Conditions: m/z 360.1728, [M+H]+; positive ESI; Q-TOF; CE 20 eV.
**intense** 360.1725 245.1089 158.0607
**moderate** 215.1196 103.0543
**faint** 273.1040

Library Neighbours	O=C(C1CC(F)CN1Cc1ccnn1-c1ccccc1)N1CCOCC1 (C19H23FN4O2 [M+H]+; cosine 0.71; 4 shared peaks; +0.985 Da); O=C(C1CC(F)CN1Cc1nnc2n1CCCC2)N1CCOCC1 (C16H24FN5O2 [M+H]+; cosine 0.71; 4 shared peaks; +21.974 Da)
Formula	C19H22FN3O3
Fragments	245.1089 C14H14FN2O+; 215.1196 C10H16FN2O2+; 158.0607 C7H9FNO2+
Rdbe	10
Smiles	O=C(C1CC(F)CN1Cc1ncc(-c2ccccc2)o1)N1CCOCC1
